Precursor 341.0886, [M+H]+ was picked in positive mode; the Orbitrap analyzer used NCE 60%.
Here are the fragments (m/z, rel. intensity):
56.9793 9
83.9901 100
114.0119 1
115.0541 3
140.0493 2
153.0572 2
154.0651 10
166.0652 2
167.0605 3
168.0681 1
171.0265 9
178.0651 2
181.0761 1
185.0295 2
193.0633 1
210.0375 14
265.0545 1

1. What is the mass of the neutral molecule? 340.0816
2. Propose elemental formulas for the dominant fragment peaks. 56.9793 C2HS+
3. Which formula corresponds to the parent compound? C17H16N4S2
4. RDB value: 12
5. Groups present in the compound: thioether; benzene ring
6. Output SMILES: CCCSCc1nnc2sc(-c3cccc4ccccc34)nn12
